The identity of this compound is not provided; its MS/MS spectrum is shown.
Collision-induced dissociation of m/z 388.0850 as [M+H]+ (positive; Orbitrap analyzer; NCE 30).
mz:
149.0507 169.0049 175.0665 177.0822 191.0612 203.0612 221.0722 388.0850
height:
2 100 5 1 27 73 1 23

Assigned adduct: [M+H]+. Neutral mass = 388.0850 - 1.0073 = 387.0777 Da.
Mass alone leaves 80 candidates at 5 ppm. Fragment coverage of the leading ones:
C17H11F2N5O4 -0.5 ppm, 100%
C21H14N3O3P +1.2 ppm, 100%
C12H17N7O4S2 -1.6 ppm, 100%
C19H15ClFN3O3 -2.3 ppm, 100%
C19H15ClFN3O3 and C17H11F2N5O4 tie on the fragments. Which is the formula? C19H15ClFN3O3 (-2.3 ppm, RDBE 13).
With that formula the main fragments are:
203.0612 C11H8FN2O+, loss of C8H8ClNO2
191.0612 C10H8FN2O+, loss of C9H8ClNO2
175.0665 C10H8FN2+, loss of C9H8ClNO3
169.0049 C8H6ClO2+, loss of C11H10FN3O
Fragments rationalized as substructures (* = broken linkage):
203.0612 *CCc1nc2ccc(F)cn2c(=O)c1C*
169.0049 *C(=O)c1cc(Cl)ccc1OC
This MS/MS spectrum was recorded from O=C(c1cc(Cl)ccc1OC)N1CCc2nc3ccc(F)cn3c(=O)c2C1, which has the formula C19H15ClFN3O3.
